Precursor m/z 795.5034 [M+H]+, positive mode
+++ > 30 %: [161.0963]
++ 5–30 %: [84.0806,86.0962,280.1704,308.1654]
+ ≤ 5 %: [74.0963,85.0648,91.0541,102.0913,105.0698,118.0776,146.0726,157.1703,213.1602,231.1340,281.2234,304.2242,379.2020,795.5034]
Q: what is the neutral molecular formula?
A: C43H66N6O8
Q: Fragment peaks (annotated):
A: 308.1654 C20H22NO2+, 280.1704 C19H22NO+, 161.0963 C11H13O+
Q: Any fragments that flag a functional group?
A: 86.0962 = leucine/isoleucine immonium
Q: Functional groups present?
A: ester; amide; alcohol; methoxy; tertiary amine; benzene ring
Q: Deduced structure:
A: CC(C)CC(NC(=O)C(C)NC(=O)C(Cc1ccccc1)NC(=O)c1ccc(C(C)(C)C)cc1)C(=O)NC(CCCCN(CC)CC)C(=O)NC(CO)C(=O)OC
Q: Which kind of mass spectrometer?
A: Orbitrap ID-X
Q: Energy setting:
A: stepped or merged NCE 20/45/60
